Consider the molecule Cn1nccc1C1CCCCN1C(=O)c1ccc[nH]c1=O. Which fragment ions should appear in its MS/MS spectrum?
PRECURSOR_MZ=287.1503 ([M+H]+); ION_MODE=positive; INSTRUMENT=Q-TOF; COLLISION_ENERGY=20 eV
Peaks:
MZ = 122.024, int = 266;
MZ = 149.108, int = 999;
MZ = 166.134, int = 258;
MZ = 269.140, int = 110;
MZ = 287.151, int = 345
CCS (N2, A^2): 172.2
